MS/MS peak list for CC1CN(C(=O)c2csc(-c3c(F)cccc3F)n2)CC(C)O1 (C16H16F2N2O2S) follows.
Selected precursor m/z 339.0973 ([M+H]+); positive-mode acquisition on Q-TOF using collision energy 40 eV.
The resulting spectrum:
<peaks>
> mz: 98.097; ab: 0.07
> mz: 152.031; ab: 0.08
> mz: 196.003; ab: 0.18
> mz: 223.998; ab: 1.00
> mz: 225.995; ab: 0.06
</peaks>
CCS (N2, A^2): 174.4
